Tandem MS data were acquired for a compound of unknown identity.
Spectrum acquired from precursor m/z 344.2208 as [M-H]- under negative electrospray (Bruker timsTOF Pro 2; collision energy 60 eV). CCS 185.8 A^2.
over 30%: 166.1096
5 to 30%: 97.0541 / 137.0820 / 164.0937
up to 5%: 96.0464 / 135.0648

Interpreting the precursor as [M-H]- gives M = 344.2208 + 1.0073, i.e. 345.2281 Da.
Of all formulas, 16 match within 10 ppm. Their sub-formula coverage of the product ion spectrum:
C17H27N7O +1.1 ppm, 98%
C14H28FN7O2 -2.2 ppm, 100%
C16H31N3O5 +4.9 ppm, 100%
C17H32FN3OS +8.9 ppm, 100%
Coverage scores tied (C17H27N7O, C16H31N3O5); formula set to C17H27N7O (+1.1 ppm, RDBE 8).
Diagnostic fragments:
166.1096 C7H12N5-, loss of C10H14N2O
164.0937 C7H10N5-, loss of C10H16N2O
137.0820 C6H9N4-, loss of C11H17N3O
96.0464 C5H6NO-, loss of C12H20N6
Substructure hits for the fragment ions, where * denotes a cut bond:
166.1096 *N1CCCC(c2n[nH]c(N)n2)C1
164.0937 *N1CCCC(c2n[nH]c(N)n2)C1
Our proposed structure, CCC(CC)n1ncc(C(=O)N2CCCC(c3n[nH]c(N)n3)C2)c1C, matches the formula C17H27N7O.
